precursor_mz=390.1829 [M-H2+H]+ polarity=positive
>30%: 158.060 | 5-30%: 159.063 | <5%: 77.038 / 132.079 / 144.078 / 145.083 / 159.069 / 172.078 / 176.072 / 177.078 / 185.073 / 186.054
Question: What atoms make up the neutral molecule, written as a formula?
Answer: C23H25N3O3
Question: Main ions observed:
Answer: 185.073 C11H9N2O+, 158.060 C10H8NO+
Question: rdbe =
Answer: 13
Question: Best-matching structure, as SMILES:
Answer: COc1ccc2nc(C(=O)NCC(O)CN3CCc4ccccc4C3)ccc2c1
Question: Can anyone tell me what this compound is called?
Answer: N-[2-hydroxy-3-(1,2,3,4-tetrahydroisoquinolin-2-yl)propyl]-6-methoxyquinoline-2-carboxamide
Question: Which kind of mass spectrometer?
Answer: Bruker timsTOF Pro 2
Question: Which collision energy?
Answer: 60 eV
Question: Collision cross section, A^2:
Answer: 197.0
